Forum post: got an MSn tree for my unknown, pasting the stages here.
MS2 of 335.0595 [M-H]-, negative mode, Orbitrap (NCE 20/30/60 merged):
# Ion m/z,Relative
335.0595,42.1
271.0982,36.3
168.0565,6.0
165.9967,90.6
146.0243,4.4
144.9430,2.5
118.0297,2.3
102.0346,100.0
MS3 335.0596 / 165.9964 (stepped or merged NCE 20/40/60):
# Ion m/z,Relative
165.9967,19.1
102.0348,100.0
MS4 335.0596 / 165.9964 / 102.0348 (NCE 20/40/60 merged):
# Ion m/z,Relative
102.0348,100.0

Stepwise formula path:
C17H11N4O2S-, minus C10H7N3 gives C7H4NO2S-, minus O2S gives C7H4N-
1. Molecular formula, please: C17H12N4O2S
2. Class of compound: Sulfanilides
3. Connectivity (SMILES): Cc1ccc(NS(=O)(=O)c2cccc(C#N)c2)c2[nH]cc(C#N)c12
